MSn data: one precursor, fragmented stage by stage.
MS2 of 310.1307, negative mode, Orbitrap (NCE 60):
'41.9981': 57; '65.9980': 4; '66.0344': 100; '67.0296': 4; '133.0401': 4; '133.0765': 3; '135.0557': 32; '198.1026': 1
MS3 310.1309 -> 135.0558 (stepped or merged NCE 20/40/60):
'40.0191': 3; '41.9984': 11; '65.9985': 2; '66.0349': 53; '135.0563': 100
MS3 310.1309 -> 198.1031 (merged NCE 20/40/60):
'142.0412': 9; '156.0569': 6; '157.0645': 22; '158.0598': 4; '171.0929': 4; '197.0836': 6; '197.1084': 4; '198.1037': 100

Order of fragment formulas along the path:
C16H16N5O2- -(C9H9N3O)-> C7H7N2O-
Question: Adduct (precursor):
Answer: [M-H]-
Question: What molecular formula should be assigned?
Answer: C16H17N5O2
Question: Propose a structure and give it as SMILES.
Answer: O=C(Nc1cnc(CC2CC2)nc1)c1cc(=O)[nH]c(C2CC2)n1
